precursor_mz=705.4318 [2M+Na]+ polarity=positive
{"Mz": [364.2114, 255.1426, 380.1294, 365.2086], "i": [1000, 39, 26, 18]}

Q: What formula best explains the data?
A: C19H27N5O
Q: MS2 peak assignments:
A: 364.2114 C19H27N5NaO+
Q: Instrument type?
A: Bruker timsTOF Pro 2
Q: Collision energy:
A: 60 eV
Q: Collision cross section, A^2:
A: 265.9
